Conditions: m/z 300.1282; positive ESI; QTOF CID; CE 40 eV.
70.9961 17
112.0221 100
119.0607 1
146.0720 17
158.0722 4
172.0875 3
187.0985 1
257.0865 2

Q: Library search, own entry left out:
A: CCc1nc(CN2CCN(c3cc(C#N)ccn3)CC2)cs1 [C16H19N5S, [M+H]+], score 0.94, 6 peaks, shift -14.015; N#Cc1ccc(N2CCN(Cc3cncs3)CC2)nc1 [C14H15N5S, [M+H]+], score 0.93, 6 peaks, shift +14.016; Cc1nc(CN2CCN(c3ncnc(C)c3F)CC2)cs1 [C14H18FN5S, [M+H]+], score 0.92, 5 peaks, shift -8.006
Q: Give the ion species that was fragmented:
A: [M+H]+
Q: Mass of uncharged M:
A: 299.1205
Q: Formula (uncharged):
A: C15H17N5S
Q: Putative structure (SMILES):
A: Cc1nc(CN2CCN(c3ncccc3C#N)CC2)cs1
